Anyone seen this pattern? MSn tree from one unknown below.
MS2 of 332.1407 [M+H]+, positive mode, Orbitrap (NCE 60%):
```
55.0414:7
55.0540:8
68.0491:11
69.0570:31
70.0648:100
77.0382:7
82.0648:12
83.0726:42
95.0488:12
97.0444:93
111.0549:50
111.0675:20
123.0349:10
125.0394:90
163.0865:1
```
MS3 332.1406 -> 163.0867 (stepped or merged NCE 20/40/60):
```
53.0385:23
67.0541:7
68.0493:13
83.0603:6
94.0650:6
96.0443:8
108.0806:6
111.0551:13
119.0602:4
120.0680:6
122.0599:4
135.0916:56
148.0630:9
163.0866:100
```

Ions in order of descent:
C17H19FN3O3+ -(C8H8FNO2)-> C9H11N2O+
1. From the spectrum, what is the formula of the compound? C17H18FN3O3
2. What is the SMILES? Cc1ccc(OC2CCN(C(=O)COc3ccccc3F)C2)nn1
